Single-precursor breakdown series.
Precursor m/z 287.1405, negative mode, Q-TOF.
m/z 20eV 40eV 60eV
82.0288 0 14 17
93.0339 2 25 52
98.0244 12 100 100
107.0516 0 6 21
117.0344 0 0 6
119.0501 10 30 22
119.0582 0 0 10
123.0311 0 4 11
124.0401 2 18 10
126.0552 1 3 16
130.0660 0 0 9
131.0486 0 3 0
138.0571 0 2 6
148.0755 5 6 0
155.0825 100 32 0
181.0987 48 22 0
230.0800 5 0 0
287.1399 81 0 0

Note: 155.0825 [C7H11N2O2-] is the top peak at low CE, replaced by 98.0244 [C4H4NO2-] once the energy is high.
Note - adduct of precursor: [M-H]-. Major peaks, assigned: 181.0987 C9H13N2O2-, 155.0825 C7H11N2O2-, 126.0552 C6H8NO2-, 124.0401 C6H6NO2-, 123.0311 C6H5NO2-, 119.0501 C8H7O-, 107.0516 C7H7O-, 98.0244 C4H4NO2-. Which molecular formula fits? C16H20N2O3. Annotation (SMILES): C1(C(=O)NC2COc3ccccc3C2)CC(=O)N(CC)C1.
